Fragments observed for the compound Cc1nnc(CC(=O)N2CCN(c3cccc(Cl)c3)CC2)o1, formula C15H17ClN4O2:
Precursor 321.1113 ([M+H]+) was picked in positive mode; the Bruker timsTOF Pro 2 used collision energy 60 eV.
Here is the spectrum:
strong (>30%): 82.029 [C4H4NO+] 83.024 [C3H3N2O+] 117.058 [C8H7N+] 118.066 [C8H8N+] 119.073 [C8H9N+] 125.035 [C5H5N2O2+] 132.081 [C9H10N+] 154.042 [C8H9ClN+]
medium (5-30%): 111.000 [C6H4Cl+] 128.986 152.027 [C8H7ClN+]
